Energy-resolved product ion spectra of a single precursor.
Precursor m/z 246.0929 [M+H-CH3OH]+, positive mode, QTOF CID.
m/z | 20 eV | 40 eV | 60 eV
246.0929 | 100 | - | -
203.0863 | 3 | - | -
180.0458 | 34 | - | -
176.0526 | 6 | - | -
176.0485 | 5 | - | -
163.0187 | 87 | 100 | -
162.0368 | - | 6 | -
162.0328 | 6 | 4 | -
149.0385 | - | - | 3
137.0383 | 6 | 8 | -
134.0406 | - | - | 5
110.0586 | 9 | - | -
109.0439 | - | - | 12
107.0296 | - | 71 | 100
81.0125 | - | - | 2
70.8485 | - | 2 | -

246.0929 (C14H13FNO2+) dominates at low energy and 107.0296 (C7H4F+) at high energy.
Base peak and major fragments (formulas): 180.0458 C9H7FNO2+; 163.0187 C9H4FO2+; 109.0439 C7H6F+; 107.0296 C7H4F+. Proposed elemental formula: C15H16FNO3. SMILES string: COCC(NC(=O)c1cc2cc(F)ccc2o1)C1CC1. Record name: N-(1-cyclopropyl-2-methoxyethyl)-5-fluoro-1-benzofuran-2-carboxamide.
